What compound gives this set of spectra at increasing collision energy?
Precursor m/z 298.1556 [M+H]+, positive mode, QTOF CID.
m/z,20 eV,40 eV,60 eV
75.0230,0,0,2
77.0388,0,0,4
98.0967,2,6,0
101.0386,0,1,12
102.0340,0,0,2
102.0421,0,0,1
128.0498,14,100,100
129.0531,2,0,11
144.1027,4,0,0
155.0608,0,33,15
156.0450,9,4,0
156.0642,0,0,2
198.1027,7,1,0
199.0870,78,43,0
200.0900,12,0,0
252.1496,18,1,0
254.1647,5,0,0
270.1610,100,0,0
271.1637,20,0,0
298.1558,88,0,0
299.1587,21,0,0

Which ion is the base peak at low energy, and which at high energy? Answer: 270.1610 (C16H20N3O+) and 128.0498 (C9H6N+), respectively.
Formula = C17H19N3O2
Smiles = CC(C)C1C(=O)NCCN1C(=O)c1nccc2ccccc12
